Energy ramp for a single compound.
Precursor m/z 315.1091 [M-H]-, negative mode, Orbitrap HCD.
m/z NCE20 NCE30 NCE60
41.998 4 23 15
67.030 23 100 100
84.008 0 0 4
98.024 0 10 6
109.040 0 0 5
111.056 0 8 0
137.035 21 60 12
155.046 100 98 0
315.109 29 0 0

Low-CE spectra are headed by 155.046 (C6H7N2O3-); high-CE spectra are headed by 67.030 (C3H3N2-).
- Assign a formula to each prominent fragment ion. 155.046 C6H7N2O3-, 137.035 C6H5N2O2-, 98.024 C4H4NO2-, 67.030 C3H3N2-, 41.998 CNO-
- What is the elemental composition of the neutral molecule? C15H16N4O4
- Inferred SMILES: C(CNC(=O)CN1C(=O)CCC1=O)(c1ccco1)n1cccn1
